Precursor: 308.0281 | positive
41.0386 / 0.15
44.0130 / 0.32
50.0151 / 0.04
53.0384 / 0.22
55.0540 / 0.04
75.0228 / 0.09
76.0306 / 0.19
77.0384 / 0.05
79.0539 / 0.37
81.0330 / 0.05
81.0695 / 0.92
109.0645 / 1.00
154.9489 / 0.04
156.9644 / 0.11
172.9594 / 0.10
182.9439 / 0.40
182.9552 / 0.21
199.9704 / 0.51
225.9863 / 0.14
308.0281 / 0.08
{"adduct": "[M+H]+", "formula": "C14H14BrNO2", "fragments": "199.9704 C7H7BrNO+; 109.0645 C7H9O+; 81.0695 C6H9+", "smiles": "CC(Cc1ccoc1)NC(=O)c1cccc(Br)c1", "instrument": "Orbitrap ID-X, MSn scans merged into one pseudo-MS2", "collision_energy": "stepped or merged NCE 15/20/40/60"}
